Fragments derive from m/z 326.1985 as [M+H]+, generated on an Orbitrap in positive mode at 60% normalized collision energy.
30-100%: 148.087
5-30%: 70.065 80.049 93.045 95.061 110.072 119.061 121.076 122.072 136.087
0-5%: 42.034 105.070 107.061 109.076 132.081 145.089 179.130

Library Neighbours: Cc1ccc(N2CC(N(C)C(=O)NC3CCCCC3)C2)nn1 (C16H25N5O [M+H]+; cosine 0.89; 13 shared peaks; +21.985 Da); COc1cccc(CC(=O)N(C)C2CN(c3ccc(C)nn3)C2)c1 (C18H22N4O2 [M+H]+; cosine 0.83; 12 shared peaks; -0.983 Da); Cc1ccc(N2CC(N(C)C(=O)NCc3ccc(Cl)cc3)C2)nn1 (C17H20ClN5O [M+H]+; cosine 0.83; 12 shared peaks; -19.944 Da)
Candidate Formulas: C15H24FN5O2 (-0.6 ppm), C18H23N5O (+3.0 ppm), C10H27N7O3S (+5.0 ppm); 11 CHNOPSFCl formulas within 5 ppm
Formula: C18H23N5O
Precursor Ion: C18H24N5O+
Smiles: Cc1cc(C)cc(NC(=O)N(C)C2CN(c3ccc(C)nn3)C2)c1
